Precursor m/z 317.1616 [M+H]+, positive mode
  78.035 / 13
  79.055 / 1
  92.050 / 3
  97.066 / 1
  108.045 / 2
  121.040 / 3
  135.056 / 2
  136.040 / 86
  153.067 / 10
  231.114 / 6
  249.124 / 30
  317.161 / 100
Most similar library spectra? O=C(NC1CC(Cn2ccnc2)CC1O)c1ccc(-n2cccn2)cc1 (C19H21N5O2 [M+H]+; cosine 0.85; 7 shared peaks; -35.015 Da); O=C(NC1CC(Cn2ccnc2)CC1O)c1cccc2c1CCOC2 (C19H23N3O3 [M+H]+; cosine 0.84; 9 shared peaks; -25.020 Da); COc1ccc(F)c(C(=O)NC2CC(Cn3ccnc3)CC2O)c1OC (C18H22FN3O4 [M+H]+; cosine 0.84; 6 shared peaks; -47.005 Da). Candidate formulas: C16H20N4O3 (+2.5 ppm), C13H24ClF3N2O (+4.4 ppm), C14H17FN8 (-5.4 ppm); 36 CHNOPSFCl formulas within 10 ppm. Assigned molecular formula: C16H20N4O3. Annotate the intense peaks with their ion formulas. 249.124 C13H17N2O3+; 231.114 C13H15N2O2+; 153.067 C7H9N2O2+; 136.040 C7H6NO2+; 78.035 C5H4N+. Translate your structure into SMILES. c1cncn1CC1CC(O)C(NC(=O)c2cnccc2OC)C1. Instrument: Bruker timsTOF Pro 2. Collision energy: 20/40/60 eV combined. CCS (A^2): 179.7.
